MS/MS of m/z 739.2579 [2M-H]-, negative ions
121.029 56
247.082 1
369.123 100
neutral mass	370.1329
formula	C20H19FN2O4
precursor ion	C40H37F2N4O8-
smiles	O=C(C1CC(=O)N(c2ccc(F)cc2)C1)N1CCOc2cc(O)ccc2C1
name	1-(4-fluorophenyl)-4-(8-hydroxy-2,3,4,5-tetrahydro-1,4-benzoxazepine-4-carbonyl)pyrrolidin-2-one
instrument	Bruker timsTOF Pro 2
collision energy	stepped 20/40/60 eV
ccs	258.9
